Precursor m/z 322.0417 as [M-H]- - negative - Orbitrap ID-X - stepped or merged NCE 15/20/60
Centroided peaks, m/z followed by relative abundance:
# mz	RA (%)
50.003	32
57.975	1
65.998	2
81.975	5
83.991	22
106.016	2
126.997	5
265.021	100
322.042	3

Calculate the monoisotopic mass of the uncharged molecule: 323.0495. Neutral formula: C14H14ClN3O2S. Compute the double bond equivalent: 9. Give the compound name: N4-[2-(4-CHLOROPHENYL)ETHYL]-N2-METHYL-1,3-THIAZOLE-2,4-DICARBOXAMIDE. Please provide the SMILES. CNC(=O)c1nc(C(=O)NCCc2ccc(Cl)cc2)cs1.
